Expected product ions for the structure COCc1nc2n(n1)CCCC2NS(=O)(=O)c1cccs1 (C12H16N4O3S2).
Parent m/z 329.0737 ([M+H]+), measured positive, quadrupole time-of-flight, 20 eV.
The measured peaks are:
329.074 100 C12H17N4O3S2+
299.044 10
297.048 95 C11H13N4O2S2+
166.098 26 C8H12N3O+
150.091 2
